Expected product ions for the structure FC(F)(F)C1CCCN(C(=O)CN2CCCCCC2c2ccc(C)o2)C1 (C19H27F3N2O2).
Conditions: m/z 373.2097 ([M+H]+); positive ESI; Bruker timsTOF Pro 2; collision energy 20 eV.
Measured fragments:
163.113 (58), 192.139 (10), 211.106 (9, C8H14F3N2O+), 277.153 (21, C13H20F3N2O+), 291.168 (10, C14H22F3N2O+), 373.211 (100, C19H28F3N2O2+)
CCS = 182.5
